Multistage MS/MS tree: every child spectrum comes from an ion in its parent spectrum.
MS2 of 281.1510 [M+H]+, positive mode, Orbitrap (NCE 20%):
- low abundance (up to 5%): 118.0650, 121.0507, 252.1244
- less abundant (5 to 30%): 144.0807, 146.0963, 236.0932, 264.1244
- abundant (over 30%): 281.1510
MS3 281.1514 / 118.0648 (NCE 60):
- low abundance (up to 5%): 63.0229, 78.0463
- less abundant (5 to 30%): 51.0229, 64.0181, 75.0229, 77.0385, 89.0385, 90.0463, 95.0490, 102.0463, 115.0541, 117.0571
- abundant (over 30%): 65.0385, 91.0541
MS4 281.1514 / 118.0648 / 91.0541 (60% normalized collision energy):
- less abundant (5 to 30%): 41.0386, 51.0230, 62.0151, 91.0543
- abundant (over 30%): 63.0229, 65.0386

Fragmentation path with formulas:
C15H17N6+, minus C7H9N5 gives C8H8N+, minus CHN gives C7H7+
Which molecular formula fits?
C15H16N6
Canonical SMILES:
NCCC1CN(c2ncnc3[nH]ncc23)c2ccccc21
